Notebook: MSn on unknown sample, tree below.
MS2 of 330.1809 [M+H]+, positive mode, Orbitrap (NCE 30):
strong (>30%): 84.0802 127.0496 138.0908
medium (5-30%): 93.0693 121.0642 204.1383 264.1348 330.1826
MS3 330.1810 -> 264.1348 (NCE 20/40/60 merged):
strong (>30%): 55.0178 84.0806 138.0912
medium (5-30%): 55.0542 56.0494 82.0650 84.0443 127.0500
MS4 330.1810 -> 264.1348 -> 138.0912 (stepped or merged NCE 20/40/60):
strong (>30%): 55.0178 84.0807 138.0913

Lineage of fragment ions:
C18H24N3O3+ -(C5H6)-> C13H18N3O3+ -(C5H6N2O2)-> C8H12NO+
Q: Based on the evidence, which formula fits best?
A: C18H23N3O3
Q: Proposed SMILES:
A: COc1cnc(OC2CCN(C(=O)C3CC4C=CC3C4)CC2)nc1
